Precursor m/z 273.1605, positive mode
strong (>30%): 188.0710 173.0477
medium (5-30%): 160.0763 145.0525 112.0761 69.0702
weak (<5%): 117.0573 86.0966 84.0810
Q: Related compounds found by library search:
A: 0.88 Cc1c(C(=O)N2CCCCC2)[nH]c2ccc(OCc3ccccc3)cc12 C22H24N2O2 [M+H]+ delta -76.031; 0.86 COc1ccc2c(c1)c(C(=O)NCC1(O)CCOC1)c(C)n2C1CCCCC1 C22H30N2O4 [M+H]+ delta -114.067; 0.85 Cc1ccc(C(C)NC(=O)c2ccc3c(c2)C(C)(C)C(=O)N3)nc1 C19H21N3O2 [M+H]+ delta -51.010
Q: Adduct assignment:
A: [M+H]+
Q: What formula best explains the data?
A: C16H20N2O2
Q: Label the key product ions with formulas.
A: 188.0710 C11H10NO2+; 173.0477 C10H7NO2+; 145.0525 C9H7NO+; 112.0761 C6H10NO+; 69.0702 C5H9+
Q: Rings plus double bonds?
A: 8
Q: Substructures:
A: amide, methoxy, benzene ring, indole, piperidine
Q: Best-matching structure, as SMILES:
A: COc1ccc2[nH]c(C)c(C(=O)N3CCCCC3)c2c1
Q: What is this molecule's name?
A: 5-methoxy-2-methyl-3-(piperidine-1-carbonyl)-1H-indole
Q: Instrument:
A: Bruker timsTOF Pro 2
Q: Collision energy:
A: 40 eV
Q: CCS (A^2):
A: 164.5
